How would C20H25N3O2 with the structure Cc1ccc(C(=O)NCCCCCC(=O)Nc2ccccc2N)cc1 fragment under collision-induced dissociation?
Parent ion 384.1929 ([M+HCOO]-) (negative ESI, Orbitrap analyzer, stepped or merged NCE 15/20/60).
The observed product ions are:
41.998: 8 "CNO-"
44.998: 15
107.061: 35 "C6H7N2-"
134.061: 5 "C8H8NO-"
135.045: 6
320.175: 41 "C20H22N3O-"
338.186: 100 "C20H24N3O2-"
